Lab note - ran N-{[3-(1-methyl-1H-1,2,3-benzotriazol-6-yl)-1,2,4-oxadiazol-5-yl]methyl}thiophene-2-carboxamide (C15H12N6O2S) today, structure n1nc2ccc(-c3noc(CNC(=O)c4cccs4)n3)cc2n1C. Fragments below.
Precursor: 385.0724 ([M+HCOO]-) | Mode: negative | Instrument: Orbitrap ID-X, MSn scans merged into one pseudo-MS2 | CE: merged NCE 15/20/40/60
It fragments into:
High [30-100%]: 41.9983	181.0069	339.0660. Mid [5-30%]: 44.9979	82.9961	97.0042	126.0016	138.0016.
